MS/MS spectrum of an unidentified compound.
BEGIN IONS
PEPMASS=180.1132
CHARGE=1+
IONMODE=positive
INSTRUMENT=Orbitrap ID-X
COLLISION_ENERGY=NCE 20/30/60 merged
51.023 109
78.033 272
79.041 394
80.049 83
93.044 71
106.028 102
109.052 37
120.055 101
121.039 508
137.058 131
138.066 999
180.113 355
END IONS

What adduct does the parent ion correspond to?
[M+H]+
Neutral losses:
C3H6 (propene) to 138.066
From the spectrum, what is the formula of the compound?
C9H13N3O
State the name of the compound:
iproniazid
Give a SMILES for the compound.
CC(C)NNC(=O)c1ccncc1
